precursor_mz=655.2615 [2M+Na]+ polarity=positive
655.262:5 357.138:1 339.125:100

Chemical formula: C16H20N4OS. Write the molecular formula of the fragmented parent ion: C32H40N8NaO2S2+. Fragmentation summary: 339.125 C16H20N4NaOS+. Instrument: Bruker timsTOF Pro 2. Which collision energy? 20 eV. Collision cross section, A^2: 261.6.
